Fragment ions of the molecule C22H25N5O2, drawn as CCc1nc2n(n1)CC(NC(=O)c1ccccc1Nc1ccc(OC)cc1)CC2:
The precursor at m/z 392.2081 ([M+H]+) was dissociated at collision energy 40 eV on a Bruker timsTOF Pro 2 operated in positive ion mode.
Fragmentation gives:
s above 30% of base peak | 226.087
m 5-30% | 150.103 168.114 183.068 211.063
w below 5% | 167.130
Collision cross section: 189.6
